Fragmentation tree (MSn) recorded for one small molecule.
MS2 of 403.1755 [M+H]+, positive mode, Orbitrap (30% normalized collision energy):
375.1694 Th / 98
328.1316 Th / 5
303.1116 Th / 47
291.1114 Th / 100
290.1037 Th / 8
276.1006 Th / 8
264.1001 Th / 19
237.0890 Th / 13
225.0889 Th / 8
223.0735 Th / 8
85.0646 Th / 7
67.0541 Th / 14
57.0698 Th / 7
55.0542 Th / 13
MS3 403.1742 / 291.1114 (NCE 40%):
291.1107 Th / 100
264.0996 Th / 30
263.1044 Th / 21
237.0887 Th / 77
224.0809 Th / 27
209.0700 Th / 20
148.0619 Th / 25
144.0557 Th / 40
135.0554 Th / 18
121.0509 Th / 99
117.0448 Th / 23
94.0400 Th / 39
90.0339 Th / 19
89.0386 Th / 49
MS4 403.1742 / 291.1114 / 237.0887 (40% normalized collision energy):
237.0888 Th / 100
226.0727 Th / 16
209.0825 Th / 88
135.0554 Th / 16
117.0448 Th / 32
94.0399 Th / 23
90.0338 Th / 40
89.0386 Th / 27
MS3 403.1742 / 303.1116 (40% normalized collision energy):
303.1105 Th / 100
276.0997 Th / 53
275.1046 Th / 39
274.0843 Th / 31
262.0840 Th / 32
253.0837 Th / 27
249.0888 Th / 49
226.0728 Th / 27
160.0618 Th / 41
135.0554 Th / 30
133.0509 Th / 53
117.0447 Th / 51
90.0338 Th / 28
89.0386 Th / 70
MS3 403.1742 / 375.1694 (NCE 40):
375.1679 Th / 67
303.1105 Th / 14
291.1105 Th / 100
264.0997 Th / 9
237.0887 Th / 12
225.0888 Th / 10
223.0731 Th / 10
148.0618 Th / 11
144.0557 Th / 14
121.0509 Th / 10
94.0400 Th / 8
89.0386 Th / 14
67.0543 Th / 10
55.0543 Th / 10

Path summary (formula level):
C19H19N10O+, minus N2 gives C19H19N8O+
{"formula": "C19H18N10O", "smiles": "c1nn(C2CCOCC2)cc1Nc1ncc2nnn(-c3ccc4cn[nH]c4c3)c2n1", "name": "GCN2-IN-1"}
